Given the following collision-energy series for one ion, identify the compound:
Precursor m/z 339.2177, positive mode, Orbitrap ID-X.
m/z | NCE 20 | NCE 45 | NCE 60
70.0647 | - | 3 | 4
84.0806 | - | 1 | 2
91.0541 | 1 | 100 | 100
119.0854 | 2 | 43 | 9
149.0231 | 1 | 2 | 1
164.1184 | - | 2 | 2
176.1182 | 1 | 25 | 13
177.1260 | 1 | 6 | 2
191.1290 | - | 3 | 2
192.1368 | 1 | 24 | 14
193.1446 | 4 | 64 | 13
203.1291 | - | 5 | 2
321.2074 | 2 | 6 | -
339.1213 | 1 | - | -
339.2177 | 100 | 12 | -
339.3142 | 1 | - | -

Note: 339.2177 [C20H27N4O+] is the top peak at low CE, replaced by 91.0541 [C7H7+] once the energy is high.
1. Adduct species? [M+H]+
2. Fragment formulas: 193.1446 C10H17N4+; 192.1368 C10H16N4+; 176.1182 C10H14N3+; 119.0854 C9H11+; 91.0541 C7H7+
3. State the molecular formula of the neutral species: C20H26N4O
4. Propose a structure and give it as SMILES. CCC(C(=O)NCc1cc(C)nc(N2CCCC2)n1)c1ccccc1
